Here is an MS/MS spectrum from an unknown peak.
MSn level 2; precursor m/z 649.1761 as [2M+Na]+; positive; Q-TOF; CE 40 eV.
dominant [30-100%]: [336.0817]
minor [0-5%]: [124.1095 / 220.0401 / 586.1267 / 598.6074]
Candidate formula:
C15H14F3NO3
Predicted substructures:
carboxylic acid, amide, benzene ring, trifluoromethyl
Give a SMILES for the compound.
C1C(C(=O)NC2(C(=O)O)CC2)C1c1ccccc1C(F)(F)F
